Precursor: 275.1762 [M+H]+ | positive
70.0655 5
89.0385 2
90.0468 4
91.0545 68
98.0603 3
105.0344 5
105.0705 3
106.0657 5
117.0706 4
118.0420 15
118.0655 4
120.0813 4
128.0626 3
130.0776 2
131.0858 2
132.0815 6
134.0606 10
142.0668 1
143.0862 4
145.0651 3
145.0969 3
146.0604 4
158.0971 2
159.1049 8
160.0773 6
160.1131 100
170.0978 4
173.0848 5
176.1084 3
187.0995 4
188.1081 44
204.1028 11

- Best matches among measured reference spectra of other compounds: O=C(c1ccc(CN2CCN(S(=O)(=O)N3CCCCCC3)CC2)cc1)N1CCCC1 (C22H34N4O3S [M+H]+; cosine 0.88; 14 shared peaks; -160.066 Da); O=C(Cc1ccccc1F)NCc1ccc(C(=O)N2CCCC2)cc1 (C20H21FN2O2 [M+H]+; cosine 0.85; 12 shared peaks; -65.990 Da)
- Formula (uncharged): C16H22N2O2
- Assign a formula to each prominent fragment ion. 188.1081 C12H14NO+; 160.1131 C11H14N+; 91.0545 C7H7+
- Functional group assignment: amide; benzene ring; pyrrolidine
- SMILES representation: CC(C)C(=O)NCc1ccc(C(=O)N2CCCC2)cc1
- Instrument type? Bruker timsTOF Pro 2
- Which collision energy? 40 eV
- Collision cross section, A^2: 172.7
